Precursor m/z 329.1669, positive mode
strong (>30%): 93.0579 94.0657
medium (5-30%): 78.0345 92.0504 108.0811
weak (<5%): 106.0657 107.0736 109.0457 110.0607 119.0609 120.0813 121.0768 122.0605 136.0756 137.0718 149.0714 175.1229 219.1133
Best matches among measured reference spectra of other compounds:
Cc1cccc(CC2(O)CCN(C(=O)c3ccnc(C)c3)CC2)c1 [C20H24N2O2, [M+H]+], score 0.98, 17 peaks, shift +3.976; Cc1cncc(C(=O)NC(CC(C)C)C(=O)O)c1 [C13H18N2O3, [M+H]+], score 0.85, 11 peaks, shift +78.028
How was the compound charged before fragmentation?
[M+H]+
Which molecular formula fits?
C19H21FN2O2
Write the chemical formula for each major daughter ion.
149.0714 C8H9N2O+; 122.0605 C7H8NO+; 109.0457 C7H6F+; 93.0579 C6H7N+
Telltale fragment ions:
109.0457 = fluorobenzyl
Substructures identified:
amide, alcohol, benzene ring, pyridine, piperidine, aryl fluoride
Any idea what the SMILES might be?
Cc1cc(C(=O)N2CCC(O)(Cc3cccc(F)c3)CC2)ccn1
Instrument:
Bruker timsTOF Pro 2
Collision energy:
60 eV
CCS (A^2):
187.9
